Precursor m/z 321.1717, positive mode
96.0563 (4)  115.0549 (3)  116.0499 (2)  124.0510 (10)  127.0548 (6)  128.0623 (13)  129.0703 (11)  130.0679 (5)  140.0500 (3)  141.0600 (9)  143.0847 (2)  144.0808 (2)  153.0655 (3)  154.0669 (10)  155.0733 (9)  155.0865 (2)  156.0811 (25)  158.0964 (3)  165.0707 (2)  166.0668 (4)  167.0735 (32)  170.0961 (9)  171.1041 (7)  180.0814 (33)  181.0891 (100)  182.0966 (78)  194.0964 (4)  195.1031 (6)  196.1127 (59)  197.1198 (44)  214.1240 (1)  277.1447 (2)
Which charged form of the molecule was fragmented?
[M+H]+
Which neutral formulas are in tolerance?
C16H29FOS2 (+0.1 ppm), C19H20N4O (+2.2 ppm), C15H25FO6 (+2.8 ppm), C11H24N6O3S (+4.3 ppm); 30 CHNOPSFCl formulas within 10 ppm
Candidate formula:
C19H20N4O
Top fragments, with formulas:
197.1198 C14H15N+, 196.1127 C14H14N+, 182.0966 C13H12N+, 181.0891 C13H11N+, 180.0814 C13H10N+, 167.0735 C12H9N+, 156.0811 C11H10N+, 124.0510 C5H6N3O+
Identify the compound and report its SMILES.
c1(C2CC2)cc(C(=O)Nc2ccn(C)n2)c2cc(C)cc(C)c2n1
Instrument:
Bruker timsTOF Pro 2
Energy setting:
60 eV
Collision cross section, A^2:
182.2
